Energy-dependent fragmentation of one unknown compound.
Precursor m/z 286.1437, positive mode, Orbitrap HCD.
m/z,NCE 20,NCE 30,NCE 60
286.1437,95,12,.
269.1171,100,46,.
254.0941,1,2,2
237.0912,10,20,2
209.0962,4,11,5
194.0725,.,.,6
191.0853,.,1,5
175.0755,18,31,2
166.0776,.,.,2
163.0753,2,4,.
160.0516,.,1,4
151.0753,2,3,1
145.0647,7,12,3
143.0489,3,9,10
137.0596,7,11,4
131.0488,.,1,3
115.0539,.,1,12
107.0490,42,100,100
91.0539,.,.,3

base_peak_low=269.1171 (C17H17O3+); base_peak_high=107.0490 (C7H7O+)
1. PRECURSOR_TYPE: [M+H]+
2. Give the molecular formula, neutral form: C17H19NO3
3. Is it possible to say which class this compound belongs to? Organoheterocyclic compounds > Isoquinolines and derivatives
4. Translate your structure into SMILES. COc1cc2c(cc1O)C(Cc1ccc(O)cc1)NCC2
5. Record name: Coclaurine
6. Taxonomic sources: Annona muricata, Stephania excentrica, Ziziphus jujuba, Stephania cephalantha and 29 more
